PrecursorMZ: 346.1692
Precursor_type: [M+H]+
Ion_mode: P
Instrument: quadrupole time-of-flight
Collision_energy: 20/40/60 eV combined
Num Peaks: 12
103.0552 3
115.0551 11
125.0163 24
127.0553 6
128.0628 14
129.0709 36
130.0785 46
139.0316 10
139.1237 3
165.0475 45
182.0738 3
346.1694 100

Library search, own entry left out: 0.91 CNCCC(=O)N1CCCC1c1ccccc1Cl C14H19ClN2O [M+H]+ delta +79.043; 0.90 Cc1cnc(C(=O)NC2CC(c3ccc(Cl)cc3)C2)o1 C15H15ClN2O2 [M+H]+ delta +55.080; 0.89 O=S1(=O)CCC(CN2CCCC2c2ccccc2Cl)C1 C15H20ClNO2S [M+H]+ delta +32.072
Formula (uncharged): C19H24ClN3O
Class-specific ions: 125.0163 = chlorobenzyl
Annotated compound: 1-[(4-cyanocyclohexyl)methyl]-3-[(1r,3r)-3-(4-chlorophenyl)cyclobutyl]urea
Which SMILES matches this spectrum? N#CC1CCC(CNC(=O)NC2CC(c3ccc(Cl)cc3)C2)CC1
